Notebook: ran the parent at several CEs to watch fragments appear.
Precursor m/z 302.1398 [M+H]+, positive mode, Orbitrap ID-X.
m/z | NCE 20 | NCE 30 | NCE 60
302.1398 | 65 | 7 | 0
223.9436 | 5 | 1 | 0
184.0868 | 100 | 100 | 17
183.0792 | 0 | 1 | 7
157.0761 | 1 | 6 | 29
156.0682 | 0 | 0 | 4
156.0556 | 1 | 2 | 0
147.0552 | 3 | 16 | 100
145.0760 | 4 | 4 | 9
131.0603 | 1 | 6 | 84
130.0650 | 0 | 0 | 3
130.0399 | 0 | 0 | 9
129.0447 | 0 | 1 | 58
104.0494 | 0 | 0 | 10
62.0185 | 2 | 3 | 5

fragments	184.0868 C11H10N3+, 157.0761 C10H9N2+, 131.0603 C8H7N2+, 129.0447 C8H5N2+
formula	C18H15N5
smiles	c1ccc2nc(N3CC(n4cnc5ccccc54)C3)cnc2c1
